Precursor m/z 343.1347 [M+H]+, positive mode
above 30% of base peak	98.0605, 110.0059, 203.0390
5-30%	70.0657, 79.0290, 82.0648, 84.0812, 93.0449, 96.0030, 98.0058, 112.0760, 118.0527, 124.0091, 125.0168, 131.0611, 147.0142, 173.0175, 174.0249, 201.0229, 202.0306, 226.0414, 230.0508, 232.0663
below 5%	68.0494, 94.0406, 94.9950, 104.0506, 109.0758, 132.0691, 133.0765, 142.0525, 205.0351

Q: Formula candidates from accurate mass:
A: C11H13F3N10 (-0.7 ppm), C16H18N6OS (+3.3 ppm), C15H17F3N4O2 (-8.6 ppm); 73 CHNOPSFCl formulas within 10 ppm
Q: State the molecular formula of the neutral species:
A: C16H18N6OS
Q: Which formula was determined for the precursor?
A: C16H19N6OS+
Q: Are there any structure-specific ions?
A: 84.0812 = tetrahydropyridinium (piperidine type)
Q: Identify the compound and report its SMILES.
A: CN1CC(N(C)c2ccc3nnc(-c4ccsc4)n3n2)CCC1=O
Q: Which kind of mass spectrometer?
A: Bruker timsTOF Pro 2
Q: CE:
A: 60 eV
Q: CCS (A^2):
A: 174.9
